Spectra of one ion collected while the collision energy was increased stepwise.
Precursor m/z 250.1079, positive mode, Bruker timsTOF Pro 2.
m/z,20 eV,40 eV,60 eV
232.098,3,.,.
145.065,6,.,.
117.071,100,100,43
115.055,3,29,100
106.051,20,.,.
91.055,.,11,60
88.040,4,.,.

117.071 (C9H9+) is most intense at low collision energy but is overtaken by 115.055 (C9H7+) at high collision energy.
{"adduct": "[M+H]+", "fragments": "117.071 C9H9+, 115.055 C9H7+, 106.051 C3H8NO3+, 91.055 C7H7+", "formula": "C13H15NO4", "name": "(2S)-2-[(2,3-dihydro-1H-inden-2-yl)formamido]-3-hydroxypropanoic acid", "smiles": "O=C(NC(CO)C(=O)O)C1Cc2ccccc2C1"}
